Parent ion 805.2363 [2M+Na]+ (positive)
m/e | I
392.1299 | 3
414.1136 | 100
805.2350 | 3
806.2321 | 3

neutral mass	391.1231
formula	C20H19F2NO5
instrument	Bruker timsTOF Pro 2
collision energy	20 eV
ccs	263.3
